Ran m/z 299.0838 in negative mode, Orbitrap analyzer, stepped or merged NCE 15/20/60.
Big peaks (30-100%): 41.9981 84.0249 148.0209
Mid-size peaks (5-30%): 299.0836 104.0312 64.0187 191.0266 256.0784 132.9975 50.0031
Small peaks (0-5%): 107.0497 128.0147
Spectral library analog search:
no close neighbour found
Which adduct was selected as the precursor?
[M-H]-
Top-ranked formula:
C13H14F2N2O4
Candidate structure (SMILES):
NC(=O)C(F)(F)C1(O)CN(C(=O)OCc2ccccc2)C1
